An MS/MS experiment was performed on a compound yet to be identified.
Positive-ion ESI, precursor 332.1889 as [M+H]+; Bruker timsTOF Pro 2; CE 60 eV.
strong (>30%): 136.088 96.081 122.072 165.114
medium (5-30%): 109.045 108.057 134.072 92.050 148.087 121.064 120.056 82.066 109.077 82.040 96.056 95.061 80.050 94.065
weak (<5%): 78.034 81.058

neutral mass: 331.1808
diagnostic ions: 109.045 = fluorobenzyl
formula: C17H22FN5O
groups: amide; tertiary amine; benzene ring; piperidine; aryl fluoride
smiles: CN(Cc1ccccc1F)C(=O)CN1CCCCC1c1nc[nH]n1
name: N-[(2-fluorophenyl)methyl]-N-methyl-2-[2-(1H-1,2,4-triazol-3-yl)piperidin-1-yl]acetamide
